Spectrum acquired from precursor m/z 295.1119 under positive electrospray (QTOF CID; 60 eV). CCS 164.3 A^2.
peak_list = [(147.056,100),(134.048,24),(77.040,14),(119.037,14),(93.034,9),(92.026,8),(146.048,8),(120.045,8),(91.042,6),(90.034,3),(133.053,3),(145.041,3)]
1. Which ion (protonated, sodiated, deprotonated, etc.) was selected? [M+H]+
2. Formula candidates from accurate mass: C8H17F3N2O6 (+2.6 ppm), C14H18N2O3S (+2.8 ppm), C11H17ClF2N4O (-4.3 ppm), C13H21Cl2FN2 (-6.7 ppm); 37 CHNOPSFCl formulas within 10 ppm
3. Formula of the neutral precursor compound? C14H18N2O3S
4. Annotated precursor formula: C14H19N2O3S+
5. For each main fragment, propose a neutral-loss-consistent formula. 147.056 C8H7N2O+, 146.048 C8H6N2O+, 134.048 C7H6N2O+, 119.037 C7H5NO+, 77.040 C6H5+
6. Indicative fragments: 77.040 = phenyl
7. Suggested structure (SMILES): CC1(C)CCN(c2nc3ccccc3o2)CCS1(=O)=O
8. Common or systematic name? 4-(1,3-benzoxazol-2-yl)-7,7-dimethyl-1lambda6,4-thiazepane-1,1-dione
